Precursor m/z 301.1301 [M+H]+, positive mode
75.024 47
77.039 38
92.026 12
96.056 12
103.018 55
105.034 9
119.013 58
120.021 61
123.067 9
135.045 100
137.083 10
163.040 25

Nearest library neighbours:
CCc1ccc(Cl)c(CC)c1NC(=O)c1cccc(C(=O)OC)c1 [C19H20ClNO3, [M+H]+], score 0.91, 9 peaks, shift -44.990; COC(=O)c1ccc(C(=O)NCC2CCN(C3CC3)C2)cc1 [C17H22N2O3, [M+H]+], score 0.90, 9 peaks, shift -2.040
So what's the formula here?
C15H16N4O3
Product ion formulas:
135.045 C8H7O2+, 120.021 C5H2N3O+, 119.013 C7H3O2+, 103.018 C7H3O+, 75.024 C6H3+
Best-matching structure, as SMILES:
COC(=O)c1cccc(C(=O)N2CCn3cnnc3C2C)c1
State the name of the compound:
methyl 3-{8-methyl-5H,6H,7H,8H-[1,2,4]triazolo[4,3-a]pyrazine-7-carbonyl}benzoate
Instrument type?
Bruker timsTOF Pro 2
CE:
60 eV
Collision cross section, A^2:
174.5
